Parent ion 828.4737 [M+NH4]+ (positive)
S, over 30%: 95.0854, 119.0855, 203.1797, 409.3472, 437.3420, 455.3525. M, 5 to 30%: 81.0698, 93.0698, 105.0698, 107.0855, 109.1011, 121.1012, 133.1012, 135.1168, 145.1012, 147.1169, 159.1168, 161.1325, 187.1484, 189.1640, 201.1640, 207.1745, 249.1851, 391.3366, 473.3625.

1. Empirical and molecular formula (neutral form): C42H66O15
2. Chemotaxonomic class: Prenol lipids / Terpene glycosides
3. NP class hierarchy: Terpenoids > Triterpenoids
4. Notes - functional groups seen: carboxylic acid, ester, alcohol, glycoside
5. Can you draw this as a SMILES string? CC1(C)CCC2(C(=O)OC3OC(CO)C(O)C(O)C3O)CCC3(C)C(=CCC4C5(C)CC(O)C(OC6OC(C(=O)O)C(O)C(O)C6O)C(C)(C)C5CCC43C)C2C1
6. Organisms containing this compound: Galium rivale
7. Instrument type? Orbitrap ID-X, MSn scans merged into one pseudo-MS2
8. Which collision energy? NCE 15/20/40/60 merged
